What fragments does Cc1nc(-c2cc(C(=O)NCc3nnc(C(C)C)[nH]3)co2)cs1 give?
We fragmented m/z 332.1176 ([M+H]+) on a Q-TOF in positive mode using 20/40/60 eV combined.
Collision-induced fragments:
Large [30-100%]: 94.995 136.022 [C7H6NS+] 164.017 [C8H6NOS+] 192.012 [C9H6NO2S+] 332.118 [C15H18N5O2S+]
Medium [5-30%]: 122.990 124.087 [C6H10N3+] 191.028 [C9H7N2OS+] 194.009 314.108 [C15H16N5OS+]
Small [0-5%]: 138.017 166.013 209.038 [C9H9N2O2S+]
CCS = 186.4
